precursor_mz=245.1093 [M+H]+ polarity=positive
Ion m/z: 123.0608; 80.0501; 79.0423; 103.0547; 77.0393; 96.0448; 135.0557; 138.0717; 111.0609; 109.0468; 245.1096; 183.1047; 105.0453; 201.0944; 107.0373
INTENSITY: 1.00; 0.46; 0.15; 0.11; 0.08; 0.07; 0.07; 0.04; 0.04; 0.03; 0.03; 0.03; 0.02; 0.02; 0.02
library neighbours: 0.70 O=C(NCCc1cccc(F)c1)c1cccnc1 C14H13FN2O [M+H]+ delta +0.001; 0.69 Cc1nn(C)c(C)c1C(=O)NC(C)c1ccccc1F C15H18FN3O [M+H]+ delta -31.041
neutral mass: 244.1012
formula: C14H13FN2O
fragments: 138.0717 C8H9FN+, 135.0557 C7H7N2O+, 123.0608 C8H8F+, 111.0609 C7H8F+, 103.0547 C8H7+
groups: amide, benzene ring, pyridine, aryl fluoride
smiles: Cc1cc(CNC(=O)c2ccncc2)ccc1F
name: N-[(4-fluoro-3-methylphenyl)methyl]pyridine-4-carboxamide
instrument: Bruker timsTOF Pro 2
collision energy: 40 eV
ccs: 167.9
